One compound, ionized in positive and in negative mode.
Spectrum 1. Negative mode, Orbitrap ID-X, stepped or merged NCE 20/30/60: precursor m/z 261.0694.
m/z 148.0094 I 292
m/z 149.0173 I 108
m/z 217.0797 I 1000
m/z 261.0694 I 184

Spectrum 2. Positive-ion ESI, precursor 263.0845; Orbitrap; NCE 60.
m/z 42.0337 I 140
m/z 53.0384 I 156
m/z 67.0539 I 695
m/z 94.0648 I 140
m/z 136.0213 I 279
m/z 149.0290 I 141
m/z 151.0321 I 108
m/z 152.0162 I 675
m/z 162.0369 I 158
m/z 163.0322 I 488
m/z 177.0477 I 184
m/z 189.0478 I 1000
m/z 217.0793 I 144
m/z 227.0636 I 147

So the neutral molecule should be 262.0767 from 261.0694 as [M-H]-, 262.0772 from 263.0845 as [M+H]+.
Q: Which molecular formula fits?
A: C13H14N2O2S
Q: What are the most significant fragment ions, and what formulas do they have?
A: from the [M+H]+ precursor, 189.0478 C10H9N2S+, 177.0477 C9H9N2S+, 163.0322 C8H7N2S+, 136.0213 C7H6NS+, 67.0539 C5H7+
Q: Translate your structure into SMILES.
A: O=C(O)C1CCCN(c2nc3ccccc3s2)C1
